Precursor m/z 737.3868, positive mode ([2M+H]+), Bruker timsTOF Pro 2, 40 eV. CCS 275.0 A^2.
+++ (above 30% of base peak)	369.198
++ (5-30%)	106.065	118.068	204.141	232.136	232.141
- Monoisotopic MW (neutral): 368.1911
- What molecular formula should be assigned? C19H26F2N2O3
- Structure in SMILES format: CC(C)(C)CC(=O)Nc1ccc(CC(=O)N2CCOCC(F)(F)C2)cc1
